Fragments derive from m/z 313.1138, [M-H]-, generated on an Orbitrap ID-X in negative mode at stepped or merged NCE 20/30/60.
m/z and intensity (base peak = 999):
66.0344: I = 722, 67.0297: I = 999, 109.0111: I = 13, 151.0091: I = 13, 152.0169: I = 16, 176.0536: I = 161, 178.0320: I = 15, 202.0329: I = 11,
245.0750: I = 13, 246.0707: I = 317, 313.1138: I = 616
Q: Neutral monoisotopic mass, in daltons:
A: 314.1201
Q: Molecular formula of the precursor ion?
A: C16H17N4OS-
Q: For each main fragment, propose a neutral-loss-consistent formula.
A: 246.0707 C12H12N3OS-, 176.0536 C10H10NS-, 67.0297 C3H3N2-, 66.0344 C4H4N-
Q: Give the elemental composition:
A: C16H18N4OS
Q: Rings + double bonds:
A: 10
Q: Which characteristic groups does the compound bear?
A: amide, thiophene, pyrazole
Q: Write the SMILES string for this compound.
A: O=C(CC(c1ccsc1)n1cccc1)NCCn1cccn1
